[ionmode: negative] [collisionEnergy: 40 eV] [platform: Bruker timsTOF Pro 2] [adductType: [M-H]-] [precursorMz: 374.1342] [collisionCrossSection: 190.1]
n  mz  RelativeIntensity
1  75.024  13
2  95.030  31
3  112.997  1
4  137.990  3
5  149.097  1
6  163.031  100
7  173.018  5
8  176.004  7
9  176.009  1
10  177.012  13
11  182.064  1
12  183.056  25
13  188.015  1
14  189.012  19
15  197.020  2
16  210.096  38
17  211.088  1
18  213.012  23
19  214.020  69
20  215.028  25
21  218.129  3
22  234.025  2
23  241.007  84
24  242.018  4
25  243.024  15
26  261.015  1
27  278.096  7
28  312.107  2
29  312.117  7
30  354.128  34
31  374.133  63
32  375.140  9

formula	C19H22FN3O2S
smiles	O=C(Nc1nc(CC(=O)N2CCCCCCC2)cs1)c1ccccc1F
